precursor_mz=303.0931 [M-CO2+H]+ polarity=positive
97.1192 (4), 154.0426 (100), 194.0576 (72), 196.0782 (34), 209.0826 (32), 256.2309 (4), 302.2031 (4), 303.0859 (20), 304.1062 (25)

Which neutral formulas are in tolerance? C14H19ClN2O4S (+0.7 ppm), C9H14ClF3N6O3 (-3.3 ppm), C13H16F2N4OS2 (+6.6 ppm), C12H22Cl2FN2O2P (-6.8 ppm); 114 CHNOPSFCl formulas within 10 ppm. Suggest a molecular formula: C14H19ClN2O4S. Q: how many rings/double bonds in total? 6. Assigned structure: O=C(O)CS(=O)(=O)CCN1CCN(c2ccc(Cl)cc2)CC1. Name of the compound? 2-{2-[4-(4-chlorophenyl)piperazin-1-yl]ethanesulfonyl}acetic acid. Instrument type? Bruker timsTOF Pro 2. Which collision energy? 20/40/60 eV combined. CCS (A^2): 169.0.
